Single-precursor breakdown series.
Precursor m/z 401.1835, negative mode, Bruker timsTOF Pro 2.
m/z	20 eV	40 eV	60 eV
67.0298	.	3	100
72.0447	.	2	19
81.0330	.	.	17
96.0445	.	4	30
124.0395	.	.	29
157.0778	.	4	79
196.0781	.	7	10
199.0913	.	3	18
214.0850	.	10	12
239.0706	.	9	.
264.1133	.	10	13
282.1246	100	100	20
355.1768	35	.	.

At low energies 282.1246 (C16H16N3O2-) dominates the spectrum; 67.0298 (C3H3N2-) does so at high energies.
adduct	[M+CH3COO]-
formula	C18H22N4O3
smiles	CNC(=O)c1ccc(CN(CC(=O)Nc2cc(C)on2)C2CC2)cc1
